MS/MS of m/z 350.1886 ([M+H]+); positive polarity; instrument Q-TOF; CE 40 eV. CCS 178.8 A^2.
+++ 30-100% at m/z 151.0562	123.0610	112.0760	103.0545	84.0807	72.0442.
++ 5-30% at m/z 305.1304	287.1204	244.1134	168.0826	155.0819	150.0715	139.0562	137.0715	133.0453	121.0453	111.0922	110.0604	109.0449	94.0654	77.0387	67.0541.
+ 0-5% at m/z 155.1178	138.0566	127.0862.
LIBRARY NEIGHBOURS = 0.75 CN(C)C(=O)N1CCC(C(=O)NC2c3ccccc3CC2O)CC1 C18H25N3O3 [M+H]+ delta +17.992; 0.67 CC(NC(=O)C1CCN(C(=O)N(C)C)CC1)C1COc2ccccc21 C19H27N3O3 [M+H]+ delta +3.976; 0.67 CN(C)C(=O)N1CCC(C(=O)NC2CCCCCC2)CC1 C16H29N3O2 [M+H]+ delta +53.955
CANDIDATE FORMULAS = C13H28ClN7S (-0.6 ppm), C18H24FN3O3 (+3.3 ppm), C15H28ClF4NO (+5.1 ppm), C15H26ClF2N5 (-9.0 ppm); 38 CHNOPSFCl formulas within 10 ppm
FORMULA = C18H24FN3O3
GROUPS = amide, urea, benzene ring, piperidine, aryl fluoride
NAME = N4-[3-(2-fluorophenyl)oxetan-3-yl]-N1,N1-dimethylpiperidine-1,4-dicarboxamide
SMILES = CN(C)C(=O)N1CCC(C(=O)NC2(c3ccccc3F)COC2)CC1
